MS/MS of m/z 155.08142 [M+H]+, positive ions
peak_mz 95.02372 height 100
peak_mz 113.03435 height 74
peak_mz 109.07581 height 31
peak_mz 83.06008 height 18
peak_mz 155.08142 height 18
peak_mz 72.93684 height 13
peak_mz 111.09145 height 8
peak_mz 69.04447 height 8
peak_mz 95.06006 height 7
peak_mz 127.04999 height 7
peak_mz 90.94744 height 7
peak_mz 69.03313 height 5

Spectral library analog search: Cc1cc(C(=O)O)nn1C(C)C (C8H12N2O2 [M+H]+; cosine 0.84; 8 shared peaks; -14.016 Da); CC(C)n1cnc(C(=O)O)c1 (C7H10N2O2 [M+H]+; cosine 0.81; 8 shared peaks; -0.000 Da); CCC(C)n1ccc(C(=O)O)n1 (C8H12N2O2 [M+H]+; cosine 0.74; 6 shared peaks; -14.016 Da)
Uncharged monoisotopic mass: 154.0742
Neutral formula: C7H10N2O2
Product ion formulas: 127.04999 C5H7N2O2+; 113.03435 C4H5N2O2+; 111.09145 C6H11N2+; 109.07581 C6H9N2+; 95.06006 C5H7N2+; 95.02372 C4H3N2O+; 83.06008 C4H7N2+; 69.04447 C3H5N2+
Instrument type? Orbitrap ID-X
Energy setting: NCE 30%
